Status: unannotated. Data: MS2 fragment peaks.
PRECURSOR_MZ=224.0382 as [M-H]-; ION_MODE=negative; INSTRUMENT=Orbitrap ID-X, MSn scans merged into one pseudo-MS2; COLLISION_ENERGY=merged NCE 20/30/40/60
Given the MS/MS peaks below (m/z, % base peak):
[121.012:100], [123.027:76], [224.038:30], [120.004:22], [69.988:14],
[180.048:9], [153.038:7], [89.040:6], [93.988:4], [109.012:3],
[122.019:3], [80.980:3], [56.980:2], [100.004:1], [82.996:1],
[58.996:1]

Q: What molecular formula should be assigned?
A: C10H11NO3S
Q: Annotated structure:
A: O=C(O)CNC(=O)c1cc2c(s1)CCC2
